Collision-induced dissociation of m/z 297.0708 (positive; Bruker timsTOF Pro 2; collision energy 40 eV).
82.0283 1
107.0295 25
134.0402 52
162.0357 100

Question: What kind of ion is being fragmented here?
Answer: [M+H]+
Question: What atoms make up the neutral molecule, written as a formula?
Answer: C13H13FN2O3S
Question: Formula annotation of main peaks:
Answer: 162.0357 C9H5FNO+, 134.0402 C8H5FN+
Question: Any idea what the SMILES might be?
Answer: CS(=O)(=O)C1CN(C(=O)c2cc3c(F)cccc3[nH]2)C1
